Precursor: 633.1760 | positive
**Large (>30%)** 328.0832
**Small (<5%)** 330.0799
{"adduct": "[2M+Na]+", "formula": "C15H16ClN3O2", "rdbe": "9", "instrument": "Bruker timsTOF Pro 2", "collision_energy": "20 eV", "ccs": "261.2"}
